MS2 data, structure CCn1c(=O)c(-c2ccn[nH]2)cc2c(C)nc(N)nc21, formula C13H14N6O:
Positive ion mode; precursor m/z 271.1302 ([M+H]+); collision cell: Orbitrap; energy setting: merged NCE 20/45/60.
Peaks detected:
(128.049,6) (132.044,7) (170.071,6)(C10H8N3+) (173.071,6)(C10H9N2O+) (183.067,8)(C10H7N4+) (187.098,5)(C10H11N4+) (189.077,7)(C9H9N4O+) (198.066,5)
(215.093,11) (225.089,12)(C11H9N6+) (243.099,74)(C11H11N6O+) (271.131,100)(C13H15N6O+)
